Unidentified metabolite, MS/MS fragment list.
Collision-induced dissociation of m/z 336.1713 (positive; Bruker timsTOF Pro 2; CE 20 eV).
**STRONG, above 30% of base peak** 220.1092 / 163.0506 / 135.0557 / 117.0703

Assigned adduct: [M+H]+. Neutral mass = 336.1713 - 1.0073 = 335.1640 Da.
Elemental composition C20H21N3O2 (+1.9 ppm, RDBE 12), picked from 36 formulas within 10 ppm.
Fragment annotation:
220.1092 C11H14N3O2+, loss of C9H8
163.0506 C8H7N2O2+, loss of C12H15N
135.0557 C7H7N2O+, loss of C13H15NO
117.0703 C9H9+, loss of C11H13N3O2
Explained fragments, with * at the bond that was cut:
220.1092 *N(C(=O)CNC(=O)c1ccccn1)C1CC1
163.0506 *C(=O)CNC(=O)c1ccccn1
135.0557 *CNC(=O)c1ccccn1
117.0703 *C1CCc2ccccc21
Assigned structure c1cccc2c1CCC2N(C(=O)CNC(=O)c1ccccn1)C1CC1; molecular formula C20H21N3O2.
